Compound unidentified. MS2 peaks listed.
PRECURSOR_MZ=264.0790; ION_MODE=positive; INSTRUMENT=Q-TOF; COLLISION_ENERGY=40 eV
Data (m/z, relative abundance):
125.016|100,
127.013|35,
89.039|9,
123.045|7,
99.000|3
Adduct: [M+H]+
Neutral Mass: 263.0713
Precursor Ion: C14H15ClNO2+
Fragments: 125.016 C7H6Cl+, 123.045 C7H7O2+, 89.039 C7H5+
Diagnostic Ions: 125.016 = chlorobenzyl
Formula: C14H14ClNO2
Rdbe: 8
Groups: amide; benzene ring; furan; aryl chloride
Smiles: CCc1occc1C(=O)NCc1ccc(Cl)cc1
Name: N-[(4-chlorophenyl)methyl]-2-ethylfuran-3-carboxamide
